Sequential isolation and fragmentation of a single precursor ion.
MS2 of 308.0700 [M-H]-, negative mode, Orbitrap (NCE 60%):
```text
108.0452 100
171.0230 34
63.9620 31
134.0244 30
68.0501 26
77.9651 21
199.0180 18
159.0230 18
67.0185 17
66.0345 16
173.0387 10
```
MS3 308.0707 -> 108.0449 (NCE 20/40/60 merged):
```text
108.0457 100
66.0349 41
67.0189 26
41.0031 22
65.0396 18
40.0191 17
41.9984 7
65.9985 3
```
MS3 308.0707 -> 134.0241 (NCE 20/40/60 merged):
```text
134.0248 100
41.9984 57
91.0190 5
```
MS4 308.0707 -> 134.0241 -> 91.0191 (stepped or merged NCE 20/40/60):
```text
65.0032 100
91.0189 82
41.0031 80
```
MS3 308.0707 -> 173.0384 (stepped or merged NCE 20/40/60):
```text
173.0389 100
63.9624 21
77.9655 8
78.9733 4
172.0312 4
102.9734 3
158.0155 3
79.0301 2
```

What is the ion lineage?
C13H14N3O4S- -(C7H8N2O3S)-> C6H6NO-
C13H14N3O4S- -(C6H10N2O2S)-> C7H4NO2- -(CHNO)-> C6H3O-
C13H14N3O4S- -(C7H5NO2)-> C6H9N2O2S-
Formula: C13H15N3O4S
Smiles: CC1=NS(=O)(=O)NC(C)=C1CC(=O)Nc1cccc(O)c1
